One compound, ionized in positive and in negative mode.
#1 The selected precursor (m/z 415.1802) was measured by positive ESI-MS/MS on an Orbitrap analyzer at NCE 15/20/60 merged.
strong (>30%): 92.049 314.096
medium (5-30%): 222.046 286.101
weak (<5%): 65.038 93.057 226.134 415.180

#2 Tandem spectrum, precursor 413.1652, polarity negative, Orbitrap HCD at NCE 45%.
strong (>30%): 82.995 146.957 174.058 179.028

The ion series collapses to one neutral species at 414.1729 from 415.1802 as [M+H]+; 414.1725 from 413.1652 as [M-H]-.
FORMULA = C21H26N4O3S
FRAGMENTS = from the [M-H]- precursor, 179.028 C8H7N2OS-
SMILES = O=C(CSc1nc(=O)n(Cc2ccncc2)c2c1CCCC2)NCC1CCCO1
